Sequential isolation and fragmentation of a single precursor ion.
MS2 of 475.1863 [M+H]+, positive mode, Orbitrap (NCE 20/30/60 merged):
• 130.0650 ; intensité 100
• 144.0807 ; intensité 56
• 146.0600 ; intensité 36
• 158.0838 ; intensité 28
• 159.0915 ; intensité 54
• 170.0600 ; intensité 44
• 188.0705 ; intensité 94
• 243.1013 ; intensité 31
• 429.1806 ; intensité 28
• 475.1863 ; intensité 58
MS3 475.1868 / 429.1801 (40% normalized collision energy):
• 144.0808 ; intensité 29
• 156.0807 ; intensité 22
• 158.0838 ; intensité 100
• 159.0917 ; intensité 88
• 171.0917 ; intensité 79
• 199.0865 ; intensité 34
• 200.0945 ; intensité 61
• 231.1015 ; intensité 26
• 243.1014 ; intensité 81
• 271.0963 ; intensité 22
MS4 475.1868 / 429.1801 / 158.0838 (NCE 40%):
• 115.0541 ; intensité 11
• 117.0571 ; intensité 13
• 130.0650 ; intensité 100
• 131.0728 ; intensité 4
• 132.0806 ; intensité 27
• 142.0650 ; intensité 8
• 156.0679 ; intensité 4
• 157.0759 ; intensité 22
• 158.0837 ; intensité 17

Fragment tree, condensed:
C27H27N2O6+, minus CH2O2 gives C26H25N2O4+, minus C16H15O4 gives C10H10N2+
Proposed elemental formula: C27H26N2O6. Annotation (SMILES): C1CCc2c(c(=O)oc3cc(C)cc(OCC(=O)NC(Cc4c[nH]c5ccccc45)C(=O)O)c23)C1. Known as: EiM07-17269.
